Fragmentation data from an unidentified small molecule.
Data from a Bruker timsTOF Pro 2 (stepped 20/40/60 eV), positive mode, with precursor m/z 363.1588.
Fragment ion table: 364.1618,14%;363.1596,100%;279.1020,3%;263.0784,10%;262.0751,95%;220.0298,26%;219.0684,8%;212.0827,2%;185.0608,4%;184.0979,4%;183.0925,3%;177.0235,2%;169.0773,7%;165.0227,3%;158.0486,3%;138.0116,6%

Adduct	[M+H]+
Neutral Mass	362.1510
Precursor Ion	C18H24ClN4O2+
Fragments	262.0751 C13H13ClN3O+, 219.0684 C12H12ClN2+, 184.0979 C12H12N2+, 183.0925 C12H11N2+
Formula	C18H23ClN4O2
Groups	urea; benzene ring; pyrazole; aryl chloride
Smiles	CC(C)c1c(NC(=O)NC2(C)CCOC2)cnn1-c1ccccc1Cl
